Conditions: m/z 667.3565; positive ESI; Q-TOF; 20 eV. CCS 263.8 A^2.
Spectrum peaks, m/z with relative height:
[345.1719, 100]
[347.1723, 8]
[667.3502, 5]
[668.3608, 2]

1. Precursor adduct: [2M+Na]+
2. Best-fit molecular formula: C16H26N4OS
3. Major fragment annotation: 345.1719 C16H26N4NaOS+
